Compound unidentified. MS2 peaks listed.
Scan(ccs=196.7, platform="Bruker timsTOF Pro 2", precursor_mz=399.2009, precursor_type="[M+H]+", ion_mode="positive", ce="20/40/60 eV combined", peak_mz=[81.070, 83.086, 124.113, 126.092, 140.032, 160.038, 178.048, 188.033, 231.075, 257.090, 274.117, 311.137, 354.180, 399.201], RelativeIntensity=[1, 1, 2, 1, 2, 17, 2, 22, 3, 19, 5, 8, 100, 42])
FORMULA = C19H25F3N4O2
SMILES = Cc1ncc(C(F)(F)F)cc1C(=O)N1CCN(C2(C(N)=O)CCCCC2)CC1
